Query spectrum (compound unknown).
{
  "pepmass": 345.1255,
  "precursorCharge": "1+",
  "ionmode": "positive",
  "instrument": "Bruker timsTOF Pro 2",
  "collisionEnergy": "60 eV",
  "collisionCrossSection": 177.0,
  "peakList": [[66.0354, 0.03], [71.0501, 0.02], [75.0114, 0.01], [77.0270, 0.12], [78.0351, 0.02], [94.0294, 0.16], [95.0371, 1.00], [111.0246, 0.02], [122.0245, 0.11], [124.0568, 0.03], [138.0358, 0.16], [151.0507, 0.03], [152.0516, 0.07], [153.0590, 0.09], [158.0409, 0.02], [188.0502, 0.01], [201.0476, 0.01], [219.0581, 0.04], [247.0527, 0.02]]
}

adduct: [M+H]+
formula: C18H17FN2O4
groups: amide; benzene ring; pyridine; aryl fluoride
smiles: O=C(c1ccnc(OC2CCOC2)c1)N1CCOc2ccc(F)cc21
